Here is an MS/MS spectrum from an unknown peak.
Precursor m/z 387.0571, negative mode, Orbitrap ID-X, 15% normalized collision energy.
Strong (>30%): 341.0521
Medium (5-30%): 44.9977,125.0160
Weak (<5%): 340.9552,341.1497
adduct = [M+HCOO]-
neutral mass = 342.0594
precursor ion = C19H16ClN2O3S-
neutral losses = CH2O2 (formic acid from the adduct) to 341.0521
formula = C18H15ClN2OS
rdbe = 12
smiles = Cc1nc(-c2cccc(NC(=O)Cc3ccc(Cl)cc3)c2)cs1
